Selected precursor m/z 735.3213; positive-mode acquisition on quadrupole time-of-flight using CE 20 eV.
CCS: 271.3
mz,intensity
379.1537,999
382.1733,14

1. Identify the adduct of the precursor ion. [2M+Na]+
2. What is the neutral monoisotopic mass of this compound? 356.1649
3. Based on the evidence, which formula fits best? C19H21FN4O2
4. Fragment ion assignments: 379.1537 C19H21FN4NaO2+
